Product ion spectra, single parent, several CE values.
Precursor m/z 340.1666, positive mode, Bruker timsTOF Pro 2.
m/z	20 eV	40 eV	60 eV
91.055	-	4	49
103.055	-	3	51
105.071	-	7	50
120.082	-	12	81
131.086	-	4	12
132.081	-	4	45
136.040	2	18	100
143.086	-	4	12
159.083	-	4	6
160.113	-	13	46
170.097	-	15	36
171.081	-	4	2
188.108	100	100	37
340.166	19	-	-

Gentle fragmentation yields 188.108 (C12H14NO+) as the main ion, while stronger fragmentation makes 136.040 (C7H6NO2+) the main ion.
Adduct	[M+H]+
Formula	C19H21N3O3
Name	6-methyl-2-oxo-N-[2-(2-oxopyrrolidin-1-yl)-1-phenylethyl]-1,2-dihydropyridine-3-carboxamide
Smiles	Cc1ccc(C(=O)NC(CN2CCCC2=O)c2ccccc2)c(=O)[nH]1
